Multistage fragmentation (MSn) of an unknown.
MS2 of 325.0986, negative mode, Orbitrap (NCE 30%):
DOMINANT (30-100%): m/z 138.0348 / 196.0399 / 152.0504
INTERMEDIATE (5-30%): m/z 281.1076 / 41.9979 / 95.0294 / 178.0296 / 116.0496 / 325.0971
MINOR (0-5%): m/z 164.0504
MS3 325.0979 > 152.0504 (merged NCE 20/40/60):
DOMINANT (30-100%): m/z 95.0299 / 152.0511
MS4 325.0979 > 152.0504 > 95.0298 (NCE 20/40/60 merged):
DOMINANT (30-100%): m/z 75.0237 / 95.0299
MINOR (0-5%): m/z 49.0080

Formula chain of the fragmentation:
C18H14FN2O3- -(C7H8FNO3)-> C11H6N-
What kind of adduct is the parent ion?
[M-H]-
Formula:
C18H15FN2O3
Which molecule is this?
2-[(4-fluorobenzoyl)amino]-3-(1H-indol-3-yl)propanoic acid
Structure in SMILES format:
O=C(NC(Cc1c[nH]c2ccccc12)C(=O)O)c1ccc(F)cc1
